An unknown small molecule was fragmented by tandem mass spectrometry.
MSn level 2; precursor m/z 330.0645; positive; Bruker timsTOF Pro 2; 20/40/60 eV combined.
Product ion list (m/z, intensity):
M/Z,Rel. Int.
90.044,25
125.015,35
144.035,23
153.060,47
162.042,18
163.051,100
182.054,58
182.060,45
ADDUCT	[M+H]+
NEUTRAL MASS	329.0567
PRECURSOR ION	C16H13ClN3O3+
FRAGMENTS	163.051 C8H7N2O2+, 125.015 C7H6Cl+
DIAGNOSTIC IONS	125.015 = chlorobenzyl
FORMULA	C16H12ClN3O3
RDBE	12
GROUPS	amide; benzene ring; aryl chloride
SMILES	O=C(NCc1cccc(Cl)c1)c1ccc2[nH]c(=O)c(=O)[nH]c2c1
